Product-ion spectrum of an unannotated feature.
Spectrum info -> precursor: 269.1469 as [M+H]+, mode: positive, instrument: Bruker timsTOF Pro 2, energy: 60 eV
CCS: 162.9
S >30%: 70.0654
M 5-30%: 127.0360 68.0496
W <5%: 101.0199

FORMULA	C14H18F2N2O
SMILES	N(CC(C)c1ccc(F)c(F)c1)C(=O)C1CCCN1
